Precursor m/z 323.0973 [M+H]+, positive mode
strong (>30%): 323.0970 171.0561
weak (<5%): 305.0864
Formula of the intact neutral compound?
C17H14N4OS
Fragmentation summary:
305.0864 C17H13N4S+; 171.0561 C10H7N2O+
Which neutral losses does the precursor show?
H2O (water) to 305.0864
Structural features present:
amide; nitrile; benzene ring; thiophene; pyrazole
2D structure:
CCc1cc(C#N)c(NC(=O)c2ccn(-c3ccccc3)n2)s1
MS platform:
Bruker timsTOF Pro 2
CE:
20 eV
